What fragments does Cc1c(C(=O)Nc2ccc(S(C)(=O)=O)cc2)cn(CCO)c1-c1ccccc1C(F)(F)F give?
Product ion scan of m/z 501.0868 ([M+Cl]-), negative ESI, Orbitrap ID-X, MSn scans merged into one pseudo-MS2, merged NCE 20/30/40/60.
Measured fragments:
s, above 30% of base peak:
465.108
m, 5-30%:
68.995 122.024 170.028 224.068 286.110 365.095 501.086
w, below 5%:
155.004 168.081
